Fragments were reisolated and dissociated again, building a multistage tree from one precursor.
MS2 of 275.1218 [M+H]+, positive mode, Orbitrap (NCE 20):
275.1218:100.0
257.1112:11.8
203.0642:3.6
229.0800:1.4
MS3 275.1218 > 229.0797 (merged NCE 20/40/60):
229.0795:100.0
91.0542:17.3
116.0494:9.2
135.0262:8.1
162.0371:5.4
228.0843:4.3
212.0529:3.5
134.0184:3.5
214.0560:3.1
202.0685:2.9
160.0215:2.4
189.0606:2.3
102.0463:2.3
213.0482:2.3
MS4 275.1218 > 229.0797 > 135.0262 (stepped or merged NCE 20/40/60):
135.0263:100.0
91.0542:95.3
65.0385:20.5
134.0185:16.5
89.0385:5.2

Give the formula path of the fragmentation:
C15H19N2OS+ -(C2H6O)-> C13H13N2S+
Formula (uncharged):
C15H18N2OS
Structure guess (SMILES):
OC1CCCN(c2ncc(-c3ccccc3)s2)CC1
